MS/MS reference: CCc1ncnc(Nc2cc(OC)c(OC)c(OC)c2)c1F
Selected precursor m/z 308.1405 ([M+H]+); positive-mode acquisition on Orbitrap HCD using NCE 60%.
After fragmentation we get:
278.0937	100
274.0986	66
262.0985	62
247.1113	51
292.1093	51
126.0582	50
246.1036	49
218.1087	48
250.0984	46
167.0612	40
249.0905	39
204.0928	26
234.1036	24
219.1163	23
232.0879	22
190.0771	20
142.0771	20
218.0722	19
186.1024	18
264.1141	17
